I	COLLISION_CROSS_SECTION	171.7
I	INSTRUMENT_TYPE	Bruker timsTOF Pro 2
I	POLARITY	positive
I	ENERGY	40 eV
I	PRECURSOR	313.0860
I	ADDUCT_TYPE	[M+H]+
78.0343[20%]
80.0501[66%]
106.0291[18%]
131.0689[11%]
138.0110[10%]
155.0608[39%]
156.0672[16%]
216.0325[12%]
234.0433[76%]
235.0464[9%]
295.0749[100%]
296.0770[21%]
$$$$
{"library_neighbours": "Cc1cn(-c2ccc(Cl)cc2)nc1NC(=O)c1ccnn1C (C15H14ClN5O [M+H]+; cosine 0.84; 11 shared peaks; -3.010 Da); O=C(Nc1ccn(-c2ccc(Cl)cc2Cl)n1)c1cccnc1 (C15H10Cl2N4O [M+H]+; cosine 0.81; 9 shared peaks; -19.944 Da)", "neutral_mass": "312.0778", "formula": "C16H13ClN4O", "fragments": "295.0749 C16H12ClN4+, 234.0433 C11H9ClN3O+, 80.0501 C5H6N+", "neutral_losses": "H2O (water) to 295.0749", "groups": "amide, benzene ring, pyridine, pyrazole, aryl chloride", "name": "N-[1-(2-chlorophenyl)-4-methyl-1H-pyrazol-3-yl]pyridine-3-carboxamide", "smiles": "Cc1cn(-c2ccccc2Cl)nc1NC(=O)c1cccnc1"}
